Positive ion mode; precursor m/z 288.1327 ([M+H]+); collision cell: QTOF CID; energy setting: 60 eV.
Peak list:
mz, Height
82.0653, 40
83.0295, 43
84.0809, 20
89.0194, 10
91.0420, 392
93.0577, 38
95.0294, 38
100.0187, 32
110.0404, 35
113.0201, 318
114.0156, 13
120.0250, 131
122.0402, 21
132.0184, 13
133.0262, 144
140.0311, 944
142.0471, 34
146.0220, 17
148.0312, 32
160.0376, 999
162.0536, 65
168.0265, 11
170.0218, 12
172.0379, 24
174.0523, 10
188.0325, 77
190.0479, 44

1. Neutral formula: C13H16F3N3O
2. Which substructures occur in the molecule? amide, primary amine, pyridine, pyrrolidine, trifluoromethyl
3. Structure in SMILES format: Cc1ncc(C(F)(F)F)cc1C(=O)N1CC(N)CC1C
